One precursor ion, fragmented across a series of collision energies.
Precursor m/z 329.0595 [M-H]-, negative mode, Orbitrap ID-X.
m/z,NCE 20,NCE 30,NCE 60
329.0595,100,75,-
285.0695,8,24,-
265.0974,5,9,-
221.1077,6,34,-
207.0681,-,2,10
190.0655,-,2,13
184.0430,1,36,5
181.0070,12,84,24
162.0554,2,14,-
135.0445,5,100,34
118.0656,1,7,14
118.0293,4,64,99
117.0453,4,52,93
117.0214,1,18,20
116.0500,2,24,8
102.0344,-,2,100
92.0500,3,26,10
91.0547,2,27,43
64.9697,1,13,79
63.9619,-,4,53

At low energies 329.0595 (C16H13N2O4S-) dominates the spectrum; 102.0344 (C7H4N-) does so at high energies.
{"fragments": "285.0695 C15H13N2O2S-, 184.0430 C8H10NO2S-, 181.0070 C7H5N2O2S-, 162.0554 C9H8NO2-, 135.0445 C8H7O2-, 118.0656 C8H8N-, 116.0500 C8H6N-, 102.0344 C7H4N-", "formula": "C16H14N2O4S", "smiles": "N#Cc1ccccc1S(=O)(=O)NCCc1cccc(C(=O)O)c1"}
